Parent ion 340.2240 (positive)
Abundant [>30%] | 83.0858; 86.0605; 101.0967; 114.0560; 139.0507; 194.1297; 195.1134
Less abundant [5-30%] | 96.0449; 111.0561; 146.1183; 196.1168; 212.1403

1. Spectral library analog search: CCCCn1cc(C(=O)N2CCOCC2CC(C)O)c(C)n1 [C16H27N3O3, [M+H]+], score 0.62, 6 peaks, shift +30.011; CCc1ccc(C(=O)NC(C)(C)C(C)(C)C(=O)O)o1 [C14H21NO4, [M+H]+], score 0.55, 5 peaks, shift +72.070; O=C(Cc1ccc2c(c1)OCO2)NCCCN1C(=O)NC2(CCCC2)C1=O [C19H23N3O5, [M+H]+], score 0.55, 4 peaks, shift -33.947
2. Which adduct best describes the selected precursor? [M+H]+
3. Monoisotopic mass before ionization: 339.2158
4. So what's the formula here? C17H29N3O4
5. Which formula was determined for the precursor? C17H30N3O4+
6. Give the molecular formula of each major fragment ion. 212.1403 C10H18N3O2+; 195.1134 C10H15N2O2+; 194.1297 C10H16N3O+; 139.0507 C6H7N2O2+; 111.0561 C5H7N2O+; 101.0967 C6H13O+; 86.0605 C4H8NO+; 83.0858 C6H11+
7. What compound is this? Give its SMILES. CC(C)(C)c1noc(CCCC(=O)NC(C)(C)C(C)(C)C(=O)O)n1
8. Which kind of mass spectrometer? Bruker timsTOF Pro 2
9. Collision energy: 40 eV
10. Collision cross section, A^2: 185.8
